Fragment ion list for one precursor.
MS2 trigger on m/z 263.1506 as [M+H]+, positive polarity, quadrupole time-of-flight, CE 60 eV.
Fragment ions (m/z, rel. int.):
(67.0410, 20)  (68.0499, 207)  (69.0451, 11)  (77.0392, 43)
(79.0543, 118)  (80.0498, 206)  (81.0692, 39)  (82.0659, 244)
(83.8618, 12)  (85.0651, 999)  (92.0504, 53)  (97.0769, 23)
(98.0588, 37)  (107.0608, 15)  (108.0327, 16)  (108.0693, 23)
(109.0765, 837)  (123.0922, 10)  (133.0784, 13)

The [M+H]+ assignment implies a neutral mass of 263.1506 - 1.0073 = 262.1433 Da.
How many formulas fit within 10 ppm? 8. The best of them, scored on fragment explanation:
C13H18N4O2 +1.3 ppm, 99%
C10H19FN4O3 -3.0 ppm, 99%
C8H19ClN8 +4.6 ppm, 96%
Equal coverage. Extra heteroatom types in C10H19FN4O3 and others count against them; C13H18N4O2 stands (+1.3 ppm, RDBE 7).
Interpreting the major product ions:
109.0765 C6H9N2+, loss of C7H10N2O2
92.0504 C6H6N+, loss of C7H13N3O2
85.0651 C5H9O+, loss of C8H10N4O
80.0498 C5H6N+, loss of C8H13N3O2
Fragment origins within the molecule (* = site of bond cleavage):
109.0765 *Cn1nc(C)cc1C
85.0651 *C1(OC)CCC1
What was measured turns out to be C1CCC1(OC)c1noc(Cn2nc(C)cc2C)n1, i.e. C13H18N4O2.
